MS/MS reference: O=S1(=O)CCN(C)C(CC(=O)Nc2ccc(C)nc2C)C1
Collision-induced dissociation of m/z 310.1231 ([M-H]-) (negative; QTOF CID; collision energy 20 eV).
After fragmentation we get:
strong (>30%): 162.0592 [C6H12NO2S-]
medium (5-30%): 310.1230 [C14H20N3O3S-] 218.1260 119.0157 [C4H7O2S-]
weak (<5%): 265.1446 104.9994 64.9693 [HO2S-]
CCS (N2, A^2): 187.5
